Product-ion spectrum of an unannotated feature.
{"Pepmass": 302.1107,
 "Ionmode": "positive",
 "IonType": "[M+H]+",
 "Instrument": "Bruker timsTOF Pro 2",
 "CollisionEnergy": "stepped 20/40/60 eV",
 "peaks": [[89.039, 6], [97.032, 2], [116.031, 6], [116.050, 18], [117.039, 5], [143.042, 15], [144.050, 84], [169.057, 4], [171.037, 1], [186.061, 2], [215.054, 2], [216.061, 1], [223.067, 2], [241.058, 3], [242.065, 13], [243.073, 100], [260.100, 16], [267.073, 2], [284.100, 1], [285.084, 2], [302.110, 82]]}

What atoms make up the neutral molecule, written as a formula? C16H13F2N3O. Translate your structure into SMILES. CC(=O)Nc1cc(F)c(F)cc1NCc1ccccc1C#N. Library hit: N-(2-{[(2-cyanophenyl)methyl]amino}-4,5-difluorophenyl)acetamide.
